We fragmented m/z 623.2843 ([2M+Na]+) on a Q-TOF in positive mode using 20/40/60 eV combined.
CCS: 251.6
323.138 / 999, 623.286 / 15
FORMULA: C17H20N2O3
PRECURSOR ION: C34H40N4NaO6+
FRAGMENTS: 323.138 C17H20N2NaO3+
